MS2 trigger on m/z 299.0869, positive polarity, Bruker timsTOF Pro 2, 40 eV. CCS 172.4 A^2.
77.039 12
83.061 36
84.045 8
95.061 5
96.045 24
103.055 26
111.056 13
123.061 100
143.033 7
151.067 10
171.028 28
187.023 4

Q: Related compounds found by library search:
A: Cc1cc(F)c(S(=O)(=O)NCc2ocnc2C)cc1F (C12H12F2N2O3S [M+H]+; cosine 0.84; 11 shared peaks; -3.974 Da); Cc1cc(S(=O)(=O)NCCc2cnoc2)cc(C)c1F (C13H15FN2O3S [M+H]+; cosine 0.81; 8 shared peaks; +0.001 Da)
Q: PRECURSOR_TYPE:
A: [M+H]+
Q: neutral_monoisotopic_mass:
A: 298.0787
Q: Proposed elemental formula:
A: C13H15FN2O3S
Q: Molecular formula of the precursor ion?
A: C13H16FN2O3S+
Q: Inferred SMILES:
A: Cc1cc(S(=O)(=O)NCc2ocnc2C)cc(C)c1F
